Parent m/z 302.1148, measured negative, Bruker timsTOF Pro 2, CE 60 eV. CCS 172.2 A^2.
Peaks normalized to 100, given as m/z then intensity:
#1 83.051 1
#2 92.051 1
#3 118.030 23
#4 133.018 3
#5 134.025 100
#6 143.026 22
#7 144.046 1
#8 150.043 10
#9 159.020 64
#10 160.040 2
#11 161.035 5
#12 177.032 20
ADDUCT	[M-H]-
CANDIDATE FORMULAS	C15H17N3O4 (+0.6 ppm), C15H23ClFNS (-1.0 ppm), C11H21F3NO3P (+3.2 ppm), C8H22FN5O2S2 (+7.2 ppm); 37 CHNOPSFCl formulas within 10 ppm
FORMULA	C15H17N3O4
FRAGMENTS	159.020 C8H3N2O2-, 134.025 C7H4NO2-, 118.030 C7H4NO-
GROUPS	amide; methoxy; benzene ring
NAME	3-[2-(3,5-dimethyl-1,2-oxazol-4-yl)acetamido]-4-methoxybenzamide
SMILES	COc1ccc(C(N)=O)cc1NC(=O)Cc1c(C)noc1C
